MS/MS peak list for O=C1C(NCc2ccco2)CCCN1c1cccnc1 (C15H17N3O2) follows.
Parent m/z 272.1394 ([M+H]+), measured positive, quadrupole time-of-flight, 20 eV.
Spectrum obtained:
picco 272.140: 56 <C15H18N3O2+> / picco 204.113: 10 <C11H14N3O+> / picco 192.115: 3 <C10H14N3O+> / picco 147.092: 6 <C9H11N2+> / picco 81.034: 100 <C5H5O+>.
